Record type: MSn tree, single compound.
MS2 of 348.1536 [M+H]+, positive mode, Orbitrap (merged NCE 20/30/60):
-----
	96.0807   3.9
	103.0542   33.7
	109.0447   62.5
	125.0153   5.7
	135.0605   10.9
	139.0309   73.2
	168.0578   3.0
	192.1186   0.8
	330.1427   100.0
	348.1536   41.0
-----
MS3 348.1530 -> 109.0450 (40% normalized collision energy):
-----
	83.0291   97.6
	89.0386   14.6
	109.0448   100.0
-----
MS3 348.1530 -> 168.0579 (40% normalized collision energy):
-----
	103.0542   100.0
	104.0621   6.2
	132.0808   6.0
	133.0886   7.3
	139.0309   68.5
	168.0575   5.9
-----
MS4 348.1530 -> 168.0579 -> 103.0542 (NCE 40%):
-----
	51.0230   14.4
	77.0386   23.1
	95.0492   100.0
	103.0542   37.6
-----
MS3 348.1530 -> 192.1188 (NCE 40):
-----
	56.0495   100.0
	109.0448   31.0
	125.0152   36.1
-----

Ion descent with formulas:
C20H24ClFNO+ -(C13H18ClNO)-> C7H6F+
C20H24ClFNO+ -(C11H13FO)-> C9H11ClN+ -(CH4ClN)-> C8H7+
C20H24ClFNO+ -(C8H9ClO)-> C12H15FN+
Which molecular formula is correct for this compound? C20H23ClFNO
Compound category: Benzylpiperidines
Assigned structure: OC(CN1CCC(Cc2ccc(F)cc2)CC1)c1ccc(Cl)cc1
Structure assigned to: Eliprodil
